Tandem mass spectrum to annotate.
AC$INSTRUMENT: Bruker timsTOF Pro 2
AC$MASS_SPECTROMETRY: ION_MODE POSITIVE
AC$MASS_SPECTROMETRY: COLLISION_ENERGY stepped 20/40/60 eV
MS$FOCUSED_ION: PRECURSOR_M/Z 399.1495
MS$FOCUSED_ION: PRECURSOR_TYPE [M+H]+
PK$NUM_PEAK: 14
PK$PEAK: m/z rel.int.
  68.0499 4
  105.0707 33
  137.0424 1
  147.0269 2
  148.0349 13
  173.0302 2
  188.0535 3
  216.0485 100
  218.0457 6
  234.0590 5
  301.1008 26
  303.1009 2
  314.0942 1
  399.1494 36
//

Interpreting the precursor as [M+H]+ gives M = 399.1495 - 1.0073, i.e. 398.1422 Da.
Mass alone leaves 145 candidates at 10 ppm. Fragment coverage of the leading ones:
C17H23FN4O4S -0.5 ppm, 99%
C18H27N2O4PS -1.7 ppm, 99%
C18H16F2N8O +1.8 ppm, 91%
C11H24FN8O3PS +2.1 ppm, 99%
C20H22N4O3S +2.4 ppm, 99%
Result: C20H22N4O3S (+2.4 ppm, RDBE 12). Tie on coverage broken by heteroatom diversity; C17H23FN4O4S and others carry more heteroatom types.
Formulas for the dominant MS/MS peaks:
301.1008 C16H17N2O2S+, loss of C4H6N2O
216.0485 C12H10NOS+, loss of C8H13N3O2
105.0707 C8H9+, loss of C12H14N4O3S
68.0499 C4H6N+, loss of C16H17N3O3S
Formula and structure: C20H22N4O3S; OC1CC(c2nnc(CC)o2)N(C(=O)c2csc(Cc3ccc(C)cc3)n2)C1
